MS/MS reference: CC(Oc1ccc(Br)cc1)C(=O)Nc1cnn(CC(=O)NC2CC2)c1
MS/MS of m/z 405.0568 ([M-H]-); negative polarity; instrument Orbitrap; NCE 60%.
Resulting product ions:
major (> 30 %): 78.9183 [Br-], 170.9444 [C6H4BrO-]. moderate (5–30 %): 234.9746.
